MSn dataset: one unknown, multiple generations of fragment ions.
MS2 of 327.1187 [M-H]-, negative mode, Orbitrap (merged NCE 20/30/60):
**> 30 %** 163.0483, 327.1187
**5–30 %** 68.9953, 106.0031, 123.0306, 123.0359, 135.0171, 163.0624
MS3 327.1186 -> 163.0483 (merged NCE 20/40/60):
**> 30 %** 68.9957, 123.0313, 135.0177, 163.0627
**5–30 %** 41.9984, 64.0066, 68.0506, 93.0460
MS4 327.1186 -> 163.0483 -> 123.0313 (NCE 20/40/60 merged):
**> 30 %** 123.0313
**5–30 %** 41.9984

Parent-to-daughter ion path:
C13H14F3N6O- -(C7H8N4O)-> C6H6F3N2-
1. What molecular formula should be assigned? C13H15F3N6O
2. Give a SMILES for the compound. CCn1cc(C(=O)Nc2nnc(C)n2C2CC2)c(C(F)(F)F)n1
